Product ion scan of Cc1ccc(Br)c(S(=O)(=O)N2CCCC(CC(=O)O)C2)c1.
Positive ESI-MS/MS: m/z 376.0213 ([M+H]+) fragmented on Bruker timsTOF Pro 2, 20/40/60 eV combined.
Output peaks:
s [>30%] | 168.965 [C7H6Br+] 358.010 [C14H17BrNO3S+]
m [5-30%] | 89.039 [C7H5+] 90.047 [C7H6+] 196.972 232.927 [C7H6BrO2S+] 376.021 [C14H19BrNO4S+]
Collision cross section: 168.1
